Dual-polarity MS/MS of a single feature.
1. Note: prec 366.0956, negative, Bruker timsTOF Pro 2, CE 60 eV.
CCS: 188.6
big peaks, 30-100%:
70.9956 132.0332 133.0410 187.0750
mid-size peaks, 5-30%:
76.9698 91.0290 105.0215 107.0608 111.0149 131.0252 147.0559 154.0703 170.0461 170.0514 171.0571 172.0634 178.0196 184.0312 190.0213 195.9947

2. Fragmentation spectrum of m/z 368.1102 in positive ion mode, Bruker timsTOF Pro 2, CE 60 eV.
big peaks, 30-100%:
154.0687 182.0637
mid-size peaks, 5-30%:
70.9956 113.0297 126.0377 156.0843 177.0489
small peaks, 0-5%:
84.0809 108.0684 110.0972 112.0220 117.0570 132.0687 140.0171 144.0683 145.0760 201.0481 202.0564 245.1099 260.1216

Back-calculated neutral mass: 367.1029 from 366.0956 as [M-H]-; 367.1029 from 368.1102 as [M+H]+.
{"formula": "C16H21N3O3S2", "fragments": "from the [M+H]+ precursor, 182.0637 C9H12NOS+, 156.0843 C8H14NS+, 154.0687 C8H12NS+, 126.0377 C6H8NS+, 113.0297 C5H7NS+", "smiles": "CCCCc1nc(C)c(C(=O)Nc2cccc(NS(C)(=O)=O)c2)s1"}
